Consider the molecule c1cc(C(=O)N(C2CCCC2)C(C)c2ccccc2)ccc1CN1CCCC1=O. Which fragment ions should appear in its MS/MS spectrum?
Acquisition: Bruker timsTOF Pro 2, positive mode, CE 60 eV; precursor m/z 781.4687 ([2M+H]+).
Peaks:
[98.0600, 2]
[105.0699, 10]
[202.0867, 18]
[219.1134, 16]
[287.1757, 100]
CCS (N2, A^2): 284.9
